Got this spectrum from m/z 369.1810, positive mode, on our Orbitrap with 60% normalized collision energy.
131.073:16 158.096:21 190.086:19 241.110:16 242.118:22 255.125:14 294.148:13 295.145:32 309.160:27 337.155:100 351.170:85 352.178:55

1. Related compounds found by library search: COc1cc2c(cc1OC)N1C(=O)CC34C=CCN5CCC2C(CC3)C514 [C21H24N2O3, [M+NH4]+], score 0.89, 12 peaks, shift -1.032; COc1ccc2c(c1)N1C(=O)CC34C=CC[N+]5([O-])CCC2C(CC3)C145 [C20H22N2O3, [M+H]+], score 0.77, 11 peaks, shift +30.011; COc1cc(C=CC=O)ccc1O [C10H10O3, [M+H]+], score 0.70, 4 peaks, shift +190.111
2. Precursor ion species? [M+H]+
3. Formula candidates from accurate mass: C12H26FN6O4P (0.0 ppm), C21H24N2O4 (+0.3 ppm), C9H24F4N8OS (+2.0 ppm), C15H30Cl2N4O2 (-2.3 ppm), C19H29O5P (-4.2 ppm); 33 CHNOPSFCl formulas within 5 ppm
4. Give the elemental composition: C21H24N2O4
5. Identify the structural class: Quinolines and derivatives / Hydroquinolines
6. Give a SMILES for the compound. COc1cc2c(cc1OC)N1C(=O)CC34C=CC[N+]5([O-])CCC2C(CC3)C145
